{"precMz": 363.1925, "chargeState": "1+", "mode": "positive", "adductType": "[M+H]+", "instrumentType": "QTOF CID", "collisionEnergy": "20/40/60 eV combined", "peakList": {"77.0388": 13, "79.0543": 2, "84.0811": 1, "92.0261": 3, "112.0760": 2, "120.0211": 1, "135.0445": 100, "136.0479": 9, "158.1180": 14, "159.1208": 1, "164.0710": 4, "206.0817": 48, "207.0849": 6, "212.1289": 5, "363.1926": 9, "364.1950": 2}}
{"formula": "C19H26N2O5", "smiles": "CCOC(=O)C1CCN(C(=O)CCNC(=O)c2ccccc2OC)CC1"}
